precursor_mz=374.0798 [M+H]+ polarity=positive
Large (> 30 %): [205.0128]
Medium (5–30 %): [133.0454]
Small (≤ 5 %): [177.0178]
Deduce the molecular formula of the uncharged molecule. C18H16FN3OS2
Looking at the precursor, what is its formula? C18H17FN3OS2+
Product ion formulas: 205.0128 C11H6FOS+; 177.0178 C10H6FS+
Canonical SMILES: O=C(c1ccc(-c2ccc(F)cc2)s1)N1CCN(c2nccs2)CC1
Which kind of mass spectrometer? Bruker timsTOF Pro 2
Which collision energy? 40 eV
CCS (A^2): 188.0
